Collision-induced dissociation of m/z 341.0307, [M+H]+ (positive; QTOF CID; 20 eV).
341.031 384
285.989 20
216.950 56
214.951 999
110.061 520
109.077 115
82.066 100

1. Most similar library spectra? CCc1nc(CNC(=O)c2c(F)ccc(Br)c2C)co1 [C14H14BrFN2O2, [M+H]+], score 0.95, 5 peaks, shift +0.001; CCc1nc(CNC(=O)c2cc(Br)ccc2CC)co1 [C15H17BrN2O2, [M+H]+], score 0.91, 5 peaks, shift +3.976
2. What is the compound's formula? C14H14BrFN2O2
3. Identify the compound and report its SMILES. CCc1nc(CNC(=O)c2cc(F)cc(Br)c2C)co1
